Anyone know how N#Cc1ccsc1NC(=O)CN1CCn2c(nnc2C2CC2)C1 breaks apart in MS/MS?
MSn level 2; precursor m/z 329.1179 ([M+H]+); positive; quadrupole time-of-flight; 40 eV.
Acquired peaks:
68.050 (26, C4H6N+), 121.076 (55, C7H9N2+), 122.072 (97, C6H8N3+), 124.087 (21, C6H10N3+), 134.084 (23, C8H10N2+), 136.087 (28, C7H10N3+), 149.083 (44, C7H9N4+), 149.108 (77), 163.099 (51, C8H11N4+), 164.106 (100), 177.114 (84, C9H13N4+), 329.117 (33, C15H17N6OS+)
